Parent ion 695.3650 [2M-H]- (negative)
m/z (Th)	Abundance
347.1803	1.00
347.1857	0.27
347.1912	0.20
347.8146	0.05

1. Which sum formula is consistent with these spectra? C19H25FN2O3
2. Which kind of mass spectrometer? Bruker timsTOF Pro 2
3. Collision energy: stepped 20/40/60 eV
4. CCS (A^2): 271.2
